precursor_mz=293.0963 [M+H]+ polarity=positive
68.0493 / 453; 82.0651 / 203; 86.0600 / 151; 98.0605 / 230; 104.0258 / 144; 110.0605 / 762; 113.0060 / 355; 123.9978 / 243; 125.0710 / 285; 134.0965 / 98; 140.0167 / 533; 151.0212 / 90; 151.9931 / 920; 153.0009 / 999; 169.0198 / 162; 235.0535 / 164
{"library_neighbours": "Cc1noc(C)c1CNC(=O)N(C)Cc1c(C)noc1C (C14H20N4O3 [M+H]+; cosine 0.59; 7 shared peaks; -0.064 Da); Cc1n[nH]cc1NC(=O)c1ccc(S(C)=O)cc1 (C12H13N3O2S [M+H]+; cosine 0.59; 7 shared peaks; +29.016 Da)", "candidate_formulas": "C14H13F5O (+1.3 ppm), C12H10F2N6O (+2.1 ppm), C14H16N2O3S (+2.9 ppm), C9H17ClN6OS (+5.9 ppm); 47 CHNOPSFCl formulas within 10 ppm", "formula": "C14H16N2O3S", "fragments": "153.0009 C7H5O2S+, 151.9931 C7H4O2S+, 110.0605 C6H8NO+", "rdbe": "8", "smiles": "Cc1noc(C)c1CNC(=O)c1ccc(S(C)=O)cc1", "instrument": "Bruker timsTOF Pro 2", "collision_energy": "40 eV", "ccs": "173.5"}
